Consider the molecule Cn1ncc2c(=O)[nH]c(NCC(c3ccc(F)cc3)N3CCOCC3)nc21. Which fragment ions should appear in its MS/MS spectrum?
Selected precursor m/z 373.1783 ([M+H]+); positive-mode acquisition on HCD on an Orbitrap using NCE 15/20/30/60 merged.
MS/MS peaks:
(286.1101,999) [C14H13FN5O+] (149.0457,912) [C6H5N4O+] (373.1780,174) [C18H22FN6O2+] (88.0754,153) [C4H10NO+] (269.0834,128) [C14H10FN4O+] (138.0713,127) [C8H9FN+]
(190.0722,105) [C8H8N5O+] (164.0505,92) [C9H7FNO+] (124.0504,60) (146.0400,54) [C9H5FN+] (118.0650,43) [C8H8N+] (107.0239,35)
(121.0447,26) [C8H6F+]
